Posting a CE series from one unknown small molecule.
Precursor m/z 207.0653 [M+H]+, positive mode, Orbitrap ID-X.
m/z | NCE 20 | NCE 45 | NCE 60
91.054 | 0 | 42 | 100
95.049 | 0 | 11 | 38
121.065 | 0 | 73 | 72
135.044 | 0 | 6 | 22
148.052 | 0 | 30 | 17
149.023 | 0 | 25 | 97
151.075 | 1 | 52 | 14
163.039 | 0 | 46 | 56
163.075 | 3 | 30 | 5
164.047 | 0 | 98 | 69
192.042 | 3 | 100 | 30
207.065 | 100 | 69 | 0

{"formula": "C11H10O4", "smiles": "COc1cc(OC)c2ccc(=O)oc2c1", "name": "citropten"}
